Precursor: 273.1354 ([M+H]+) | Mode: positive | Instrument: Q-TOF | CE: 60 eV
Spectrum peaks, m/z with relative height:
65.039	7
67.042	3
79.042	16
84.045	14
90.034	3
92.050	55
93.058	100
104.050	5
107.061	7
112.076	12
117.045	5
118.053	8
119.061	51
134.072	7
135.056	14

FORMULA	C14H16N4O2
SMILES	CCN1CC(c2nc(Cc3cccnc3)no2)CC1=O
